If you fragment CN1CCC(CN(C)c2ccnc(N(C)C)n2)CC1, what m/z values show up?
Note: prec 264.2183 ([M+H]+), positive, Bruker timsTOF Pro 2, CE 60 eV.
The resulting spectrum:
82.065	29	C5H8N+
83.073	17	C5H9N+
84.081	9	C5H10N+
108.056	4	C5H6N3+
112.113	100	C7H14N+
122.072	14	C6H8N3+
151.098	6	C7H11N4+
